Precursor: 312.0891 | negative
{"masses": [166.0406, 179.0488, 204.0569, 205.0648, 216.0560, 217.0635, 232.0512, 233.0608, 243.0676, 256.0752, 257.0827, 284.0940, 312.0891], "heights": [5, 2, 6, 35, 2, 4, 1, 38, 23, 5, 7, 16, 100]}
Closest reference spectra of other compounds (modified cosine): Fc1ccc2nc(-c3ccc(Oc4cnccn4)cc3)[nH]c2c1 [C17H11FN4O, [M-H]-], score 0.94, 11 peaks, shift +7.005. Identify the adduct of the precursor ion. [M-H]-. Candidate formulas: C18H11N5O (+0.1 ppm), C11H17F2NO7 (-3.0 ppm), C11H16N5O4P (+7.6 ppm), C12H24ClNO2S2 (+8.6 ppm), C8H14F3N7OS (+9.9 ppm); 46 CHNOPSFCl formulas within 10 ppm. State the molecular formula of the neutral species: C18H11N5O. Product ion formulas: 284.0940 C17H10N5-, 257.0827 C16H9N4-, 233.0608 C14H7N3O-, 204.0569 C13H6N3-. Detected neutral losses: CO (carbon monoxide) to 284.0940. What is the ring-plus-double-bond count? 16. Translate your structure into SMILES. c1cncc(Oc2ccc(-c3nc4cc(C#N)ccc4[nH]3)cc2)n1. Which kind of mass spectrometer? Bruker timsTOF Pro 2. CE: stepped 20/40/60 eV. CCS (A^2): 187.9.
